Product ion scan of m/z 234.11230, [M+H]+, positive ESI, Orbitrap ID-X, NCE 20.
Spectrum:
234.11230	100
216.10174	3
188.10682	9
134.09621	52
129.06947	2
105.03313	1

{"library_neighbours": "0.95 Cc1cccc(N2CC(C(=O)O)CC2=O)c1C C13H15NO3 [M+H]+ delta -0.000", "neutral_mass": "233.1052", "formula": "C13H15NO3", "fragments": "216.10174 C13H14NO2+; 188.10682 C12H14NO+; 134.09621 C9H12N+", "smiles": "Cc1ccc(N2CC(C(=O)O)CC2=O)cc1C"}
